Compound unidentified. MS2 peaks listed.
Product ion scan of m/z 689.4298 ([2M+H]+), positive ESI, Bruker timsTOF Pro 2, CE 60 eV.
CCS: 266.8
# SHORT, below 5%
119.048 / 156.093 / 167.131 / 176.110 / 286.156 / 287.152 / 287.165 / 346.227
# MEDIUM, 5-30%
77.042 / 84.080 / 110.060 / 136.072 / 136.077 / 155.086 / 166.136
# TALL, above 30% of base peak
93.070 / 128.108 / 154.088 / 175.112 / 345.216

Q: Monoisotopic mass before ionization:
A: 344.2100
Q: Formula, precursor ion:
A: C40H57N4O6+
Q: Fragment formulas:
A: 154.088 C8H12NO2+, 128.108 C7H14NO+, 93.070 C7H9+
Q: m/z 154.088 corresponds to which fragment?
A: C8H12NO2+
Q: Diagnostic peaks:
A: 84.080 = tetrahydropyridinium (piperidine type)
Q: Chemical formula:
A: C20H28N2O3
Q: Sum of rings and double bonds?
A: 8
Q: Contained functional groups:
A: alcohol, methoxy, urea, benzene ring, piperidine, pyrrolidine
Q: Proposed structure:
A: N1(C(=O)NCC2CCCc3cc(OC)ccc32)C2CCC1CC(O)C2
